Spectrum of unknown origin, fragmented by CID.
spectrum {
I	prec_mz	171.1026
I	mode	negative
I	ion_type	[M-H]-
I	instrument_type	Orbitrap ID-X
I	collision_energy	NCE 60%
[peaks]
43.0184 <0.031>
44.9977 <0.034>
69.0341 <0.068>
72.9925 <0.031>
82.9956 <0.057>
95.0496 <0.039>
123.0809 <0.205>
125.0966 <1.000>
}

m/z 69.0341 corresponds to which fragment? C4H5O-
Molecular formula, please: C9H16O3
Functional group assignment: carboxylic acid, alcohol
Structure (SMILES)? O=C(O)C(O)CC1CCCCC1
